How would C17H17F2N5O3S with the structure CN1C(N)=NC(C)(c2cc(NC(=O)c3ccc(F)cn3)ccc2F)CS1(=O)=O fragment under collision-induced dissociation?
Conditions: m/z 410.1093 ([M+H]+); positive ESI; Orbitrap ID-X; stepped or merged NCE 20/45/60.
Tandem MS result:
```
114.0347|100
142.0297|66
410.1088|62 <C17H18F2N5O3S+>
74.0710|22 <C2H8N3+>
57.0445|20 <C2H5N2+>
255.0728|19 <C15H9F2N2+>
319.0346|11 <C15H9F2N2O2S+>
124.0192|9 <C6H3FNO+>
275.0990|8 <C15H13F2N2O+>
273.0833|8 <C15H11F2N2O+>
289.1023|4
133.0446|4 <C9H6F+>
346.1468|4 <C17H18F2N5O+>
96.0242|3 <C5H3FN+>
257.0885|3 <C15H11F2N2+>
304.1256|3
290.1100|3
311.1103|3 <C17H13F2N4+>
337.0449|2 <C15H11F2N2O3S+>
72.0554|2 <C2H6N3+>
```
